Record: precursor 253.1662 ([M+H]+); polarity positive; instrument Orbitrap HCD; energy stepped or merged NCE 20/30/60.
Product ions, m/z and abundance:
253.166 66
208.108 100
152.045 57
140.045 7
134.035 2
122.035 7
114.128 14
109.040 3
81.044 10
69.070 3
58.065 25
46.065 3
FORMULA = C12H20N4O2
SMILES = N(C)(C)CC(C)(C)CNc1ncc(C(=O)O)cn1
